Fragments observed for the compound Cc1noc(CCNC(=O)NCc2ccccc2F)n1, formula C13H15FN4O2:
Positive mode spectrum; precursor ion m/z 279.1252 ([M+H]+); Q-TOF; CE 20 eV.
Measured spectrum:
```text
#1 99.0556[71.7]
#2 109.0445[46.0]
#3 111.0553[9.1]
#4 126.0720[18.8]
#5 128.0822[100.0]
#6 154.0618[28.9]
#7 169.0776[5.1]
#8 279.1286[3.3]
```
CCS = 161.0
